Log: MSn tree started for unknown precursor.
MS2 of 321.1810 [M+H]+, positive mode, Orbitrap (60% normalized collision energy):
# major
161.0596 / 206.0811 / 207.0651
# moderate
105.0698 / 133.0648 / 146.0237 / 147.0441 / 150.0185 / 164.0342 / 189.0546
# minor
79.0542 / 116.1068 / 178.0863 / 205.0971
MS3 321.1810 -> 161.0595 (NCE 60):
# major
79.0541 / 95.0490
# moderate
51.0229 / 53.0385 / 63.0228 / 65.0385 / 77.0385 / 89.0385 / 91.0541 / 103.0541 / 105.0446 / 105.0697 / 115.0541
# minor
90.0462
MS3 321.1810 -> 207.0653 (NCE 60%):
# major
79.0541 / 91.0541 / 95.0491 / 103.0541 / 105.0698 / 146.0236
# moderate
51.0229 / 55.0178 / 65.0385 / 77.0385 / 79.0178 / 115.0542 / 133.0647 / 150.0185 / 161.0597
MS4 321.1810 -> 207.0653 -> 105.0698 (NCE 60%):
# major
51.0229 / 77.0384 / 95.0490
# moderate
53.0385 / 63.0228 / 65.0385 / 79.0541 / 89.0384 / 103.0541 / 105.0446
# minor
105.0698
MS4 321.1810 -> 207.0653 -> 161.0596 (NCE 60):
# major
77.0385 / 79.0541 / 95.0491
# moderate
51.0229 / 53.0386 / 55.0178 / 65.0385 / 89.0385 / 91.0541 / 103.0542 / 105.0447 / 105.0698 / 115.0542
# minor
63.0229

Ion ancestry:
C17H25N2O4+ -(C7H16N2O2)-> C10H9O2+
C17H25N2O4+ -(C6H14N2)-> C11H11O4+ -(C3H2O4)-> C8H9+
C17H25N2O4+ -(C6H14N2)-> C11H11O4+ -(CH2O2)-> C10H9O2+
Formula	C17H24N2O4
Smiles	CC1CCOCCN1C(=O)c1coc2c1C(=O)NCC(C)(C)C2
Name	7,7-dimethyl-3-(5-methyl-1,4-oxazepane-4-carbonyl)-4H,5H,6H,7H,8H-furo[3,2-c]azepin-4-one
